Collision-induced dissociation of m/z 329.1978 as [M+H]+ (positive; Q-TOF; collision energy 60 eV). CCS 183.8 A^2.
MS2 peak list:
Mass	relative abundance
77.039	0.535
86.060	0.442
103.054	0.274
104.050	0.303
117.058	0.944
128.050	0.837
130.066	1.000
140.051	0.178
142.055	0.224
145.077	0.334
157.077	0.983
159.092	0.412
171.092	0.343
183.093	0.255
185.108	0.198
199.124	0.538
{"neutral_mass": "328.1899", "precursor_ion": "C18H25N4O2+", "formula": "C18H24N4O2", "rdbe": "9", "smiles": "CC(C)c1nn(-c2ccccc2)cc1CNC(=O)C1COCCN1"}
